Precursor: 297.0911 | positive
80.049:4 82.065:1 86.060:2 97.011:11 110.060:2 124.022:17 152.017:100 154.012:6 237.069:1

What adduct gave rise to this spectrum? [M+H]+. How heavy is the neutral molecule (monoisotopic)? 296.0831. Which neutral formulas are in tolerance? C8H11F3N6O3 (-2.2 ppm), C13H16N2O4S (+2.5 ppm), C16H13ClN4 (+3.2 ppm); 48 CHNOPSFCl formulas within 10 ppm. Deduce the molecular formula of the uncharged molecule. C13H16N2O4S. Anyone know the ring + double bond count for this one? 7. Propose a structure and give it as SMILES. O=C(O)CC1CN(C(=O)c2csc(C3CC3)n2)CCO1. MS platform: Bruker timsTOF Pro 2. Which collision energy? 40 eV. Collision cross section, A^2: 164.7.
